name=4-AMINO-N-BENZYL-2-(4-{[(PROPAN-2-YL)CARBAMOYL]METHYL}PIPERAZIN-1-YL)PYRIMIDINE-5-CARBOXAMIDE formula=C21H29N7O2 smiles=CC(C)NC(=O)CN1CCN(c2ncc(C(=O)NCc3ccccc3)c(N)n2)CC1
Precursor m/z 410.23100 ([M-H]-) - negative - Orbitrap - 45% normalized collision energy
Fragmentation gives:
mzs: [109.05125, 223.11891, 135.06691, 277.17682, 410.22916, 141.10251, 154.06152, 200.08201]
intensities: [100, 56, 55, 47, 45, 26, 22, 21]
assignment: ["C4H5N4-", null, "C6H7N4-", "C13H21N6O-", "C21H28N7O2-", "C7H13N2O-", null, null]
